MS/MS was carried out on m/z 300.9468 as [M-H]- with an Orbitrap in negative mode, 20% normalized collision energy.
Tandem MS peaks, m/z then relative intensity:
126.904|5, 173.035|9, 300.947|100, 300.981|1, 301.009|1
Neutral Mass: 301.9552
Formula: C9H7IN2O2
Smiles: COC(=O)c1cc2[nH]ncc2cc1I
Name: Methyl 5-iodo-1H-indazole-6-carboxylate
